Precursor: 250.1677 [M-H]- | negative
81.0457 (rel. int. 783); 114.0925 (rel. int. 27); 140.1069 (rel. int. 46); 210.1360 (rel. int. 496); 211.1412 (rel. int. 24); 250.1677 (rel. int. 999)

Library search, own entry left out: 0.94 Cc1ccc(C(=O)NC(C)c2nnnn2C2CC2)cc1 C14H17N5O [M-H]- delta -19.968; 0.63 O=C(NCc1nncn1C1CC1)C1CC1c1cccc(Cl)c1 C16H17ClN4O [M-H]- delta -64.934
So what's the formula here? C12H21N5O
Can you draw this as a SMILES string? CCC(CC)C(=O)NC(C)c1nnnn1C1CC1
What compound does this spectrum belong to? N-[1-(1-cyclopropyl-1H-1,2,3,4-tetrazol-5-yl)ethyl]-2-ethylbutanamide
Instrument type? Bruker timsTOF Pro 2
Collision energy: 20/40/60 eV combined
